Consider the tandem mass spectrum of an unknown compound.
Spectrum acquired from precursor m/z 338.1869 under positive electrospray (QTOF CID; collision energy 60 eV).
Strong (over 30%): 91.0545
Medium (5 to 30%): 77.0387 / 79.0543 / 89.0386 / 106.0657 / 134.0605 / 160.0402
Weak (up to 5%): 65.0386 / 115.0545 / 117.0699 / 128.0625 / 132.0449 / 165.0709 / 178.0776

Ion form [M+H]+; neutral M computed as 338.1869 - 1.0073 = 337.1796.
formula_candidates=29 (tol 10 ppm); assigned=C20H23N3O2; error=+1.8 ppm; rdbe=11
Fragment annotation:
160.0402 C9H6NO2+, loss of C11H18N2
134.0605 C8H8NO+, loss of C12H16N2O
128.0625 C10H8+, loss of C10H16N3O2
115.0545 C9H7+, loss of C11H17N3O2
106.0657 C7H8N+, loss of C13H16N2O2
91.0545 C7H7+, loss of C13H17N3O2; benzyl/tropylium
89.0386 C7H5+, loss of C13H19N3O2
79.0543 C6H7+, loss of C14H17N3O2
77.0387 C6H5+, loss of C14H19N3O2; phenyl
Record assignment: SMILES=NC(=O)c1cccc(CNC(=O)NCC2(c3ccccc3)CCC2)c1; formula=C20H23N3O2
